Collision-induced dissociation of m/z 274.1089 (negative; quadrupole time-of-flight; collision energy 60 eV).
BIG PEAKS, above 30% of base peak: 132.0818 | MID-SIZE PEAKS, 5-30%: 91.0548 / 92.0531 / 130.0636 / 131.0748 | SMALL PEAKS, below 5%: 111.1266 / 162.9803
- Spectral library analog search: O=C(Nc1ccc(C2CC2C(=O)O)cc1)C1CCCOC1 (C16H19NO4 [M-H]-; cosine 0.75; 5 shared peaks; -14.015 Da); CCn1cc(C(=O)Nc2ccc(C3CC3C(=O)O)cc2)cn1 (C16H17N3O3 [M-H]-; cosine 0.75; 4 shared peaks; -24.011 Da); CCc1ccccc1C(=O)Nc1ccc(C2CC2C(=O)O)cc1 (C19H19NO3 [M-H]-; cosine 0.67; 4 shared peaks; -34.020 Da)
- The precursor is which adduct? [M-H]-
- Formula: C15H17NO4
- Proposed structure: O=C(Nc1ccc(C2CC2C(=O)O)cc1)C1CCOC1
